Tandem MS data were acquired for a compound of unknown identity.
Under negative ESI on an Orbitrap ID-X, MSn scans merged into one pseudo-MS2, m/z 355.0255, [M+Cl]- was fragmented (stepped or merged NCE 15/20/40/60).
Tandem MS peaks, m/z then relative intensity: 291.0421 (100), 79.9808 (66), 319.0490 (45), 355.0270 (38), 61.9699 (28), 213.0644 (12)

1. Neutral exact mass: 320.0555
2. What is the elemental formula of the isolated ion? C11H11ClF3N4O2S-
3. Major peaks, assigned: 319.0490 C11H10F3N4O2S-, 79.9808 H2NO2S-
4. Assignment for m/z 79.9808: H2NO2S-
5. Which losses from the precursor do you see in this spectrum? ClH (hydrogen chloride) to 319.0490
6. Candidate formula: C11H11F3N4O2S
7. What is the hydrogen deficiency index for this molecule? 7
8. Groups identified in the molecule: sulfonamide, benzene ring, trifluoromethyl
9. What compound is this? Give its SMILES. NS(=O)(=O)CCc1cn(-c2ccccc2C(F)(F)F)nn1
